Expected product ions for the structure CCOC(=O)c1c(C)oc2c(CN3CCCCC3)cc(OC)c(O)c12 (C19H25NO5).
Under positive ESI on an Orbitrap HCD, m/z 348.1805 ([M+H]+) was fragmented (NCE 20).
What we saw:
strong (>30%): 263.0913 [C14H15O5+]
medium (5-30%): 235.0600 [C12H11O5+] 86.0960 [C5H12N+]
weak (<5%): 217.0502 [C12H9O4+]
